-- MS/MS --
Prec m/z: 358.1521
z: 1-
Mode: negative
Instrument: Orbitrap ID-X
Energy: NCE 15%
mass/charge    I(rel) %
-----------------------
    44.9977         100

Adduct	[M+HCOO]-
Formula	C16H19N5O2
Groups	amide, lactam, benzene ring
Smiles	Cn1cc(C(=O)NCC2CC(=O)N(Cc3ccccc3)C2)nn1
